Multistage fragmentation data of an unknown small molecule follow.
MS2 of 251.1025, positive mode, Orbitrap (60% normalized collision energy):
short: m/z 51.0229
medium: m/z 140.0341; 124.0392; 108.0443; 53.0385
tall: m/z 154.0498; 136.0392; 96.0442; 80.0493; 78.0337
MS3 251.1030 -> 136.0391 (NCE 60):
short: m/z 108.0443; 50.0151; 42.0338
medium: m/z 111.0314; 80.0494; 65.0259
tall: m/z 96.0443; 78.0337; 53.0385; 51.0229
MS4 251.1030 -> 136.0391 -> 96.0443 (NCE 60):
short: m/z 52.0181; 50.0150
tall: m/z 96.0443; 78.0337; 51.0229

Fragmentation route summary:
C12H15N2O4+ -(C5H9NO2)-> C7H6NO2+ -(C2O)-> C5H6NO+
- In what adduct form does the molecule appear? [M+H]+
- What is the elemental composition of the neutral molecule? C12H14N2O4
- Write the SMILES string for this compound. COc1ncccc1C(=O)N1CCC(C(=O)O)C1
